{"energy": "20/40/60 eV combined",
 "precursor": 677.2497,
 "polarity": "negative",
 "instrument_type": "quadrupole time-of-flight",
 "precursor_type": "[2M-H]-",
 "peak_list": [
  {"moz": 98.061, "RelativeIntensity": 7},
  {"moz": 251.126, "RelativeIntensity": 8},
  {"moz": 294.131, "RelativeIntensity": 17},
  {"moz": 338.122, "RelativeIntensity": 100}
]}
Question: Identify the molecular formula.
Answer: C17H19F2NO4
Question: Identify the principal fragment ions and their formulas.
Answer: 294.131 C16H18F2NO2-; 98.061 C5H8NO-
Question: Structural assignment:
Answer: O=C(O)C1(C(=O)NC2CCCc3cc(OC(F)F)ccc32)CCC1
